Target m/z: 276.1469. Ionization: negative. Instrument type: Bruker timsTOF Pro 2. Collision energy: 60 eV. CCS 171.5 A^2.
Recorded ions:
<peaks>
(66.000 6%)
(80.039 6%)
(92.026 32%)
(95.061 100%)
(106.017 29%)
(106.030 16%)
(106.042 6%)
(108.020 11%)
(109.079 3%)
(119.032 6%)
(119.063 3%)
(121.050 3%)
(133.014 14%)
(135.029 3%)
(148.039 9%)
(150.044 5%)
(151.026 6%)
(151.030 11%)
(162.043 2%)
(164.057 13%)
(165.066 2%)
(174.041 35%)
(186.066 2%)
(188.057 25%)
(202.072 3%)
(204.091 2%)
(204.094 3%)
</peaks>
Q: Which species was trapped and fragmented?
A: [M-H]-
Q: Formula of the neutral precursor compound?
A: C13H19N5O2
Q: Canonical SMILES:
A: CCC1CN(c2nc(=O)c3cn[nH]c3[nH]2)CC(CC)O1
